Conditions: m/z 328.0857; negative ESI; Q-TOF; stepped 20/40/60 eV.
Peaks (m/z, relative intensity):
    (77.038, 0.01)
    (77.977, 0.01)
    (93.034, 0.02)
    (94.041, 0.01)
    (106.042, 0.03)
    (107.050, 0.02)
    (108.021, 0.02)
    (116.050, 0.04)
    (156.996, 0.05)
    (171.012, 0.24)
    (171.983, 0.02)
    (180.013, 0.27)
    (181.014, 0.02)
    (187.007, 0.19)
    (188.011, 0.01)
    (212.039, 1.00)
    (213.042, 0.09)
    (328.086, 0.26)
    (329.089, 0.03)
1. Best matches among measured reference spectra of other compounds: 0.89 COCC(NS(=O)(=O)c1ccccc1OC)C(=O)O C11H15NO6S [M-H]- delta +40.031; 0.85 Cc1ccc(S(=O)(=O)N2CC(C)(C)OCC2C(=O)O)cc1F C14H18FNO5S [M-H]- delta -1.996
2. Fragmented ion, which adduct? [M-H]-
3. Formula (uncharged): C14H19NO6S
4. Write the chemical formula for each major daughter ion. 212.039 C9H10NO3S-; 187.007 C7H7O4S-; 180.013 C8H6NO2S-; 171.012 C7H7O3S-; 156.996 C6H5O3S-
5. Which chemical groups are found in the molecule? carboxylic acid, methoxy, sulfonamide, benzene ring, morpholine
6. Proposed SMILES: COc1ccccc1S(=O)(=O)N1CC(C)(C)OCC1C(=O)O
